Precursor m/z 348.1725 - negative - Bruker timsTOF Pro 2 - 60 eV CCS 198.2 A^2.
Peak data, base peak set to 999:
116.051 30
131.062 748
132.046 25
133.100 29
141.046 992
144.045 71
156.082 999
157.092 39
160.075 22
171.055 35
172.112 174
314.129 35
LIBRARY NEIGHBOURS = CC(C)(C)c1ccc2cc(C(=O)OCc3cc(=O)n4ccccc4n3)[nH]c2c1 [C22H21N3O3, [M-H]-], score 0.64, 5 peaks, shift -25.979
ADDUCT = [M-H]-
CANDIDATE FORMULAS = C16H26F3N3S (-0.5 ppm), C18H24FN3O3 (-1.1 ppm), C21H23N3O2 (+2.1 ppm), C18H27N3O2S (-7.5 ppm); 39 CHNOPSFCl formulas within 10 ppm
FORMULA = C21H23N3O2
FRAGMENTS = 314.129 C20H16N3O-, 172.112 C12H14N-, 171.055 C10H7N2O-, 157.092 C11H11N-, 156.082 C11H10N-, 144.045 C9H6NO-, 141.046 C9H5N2-, 131.062 C8H7N2-
SMILES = CC(C)(C)c1ccc(C(=O)NCC(=O)Nc2ccccc2CC#N)cc1
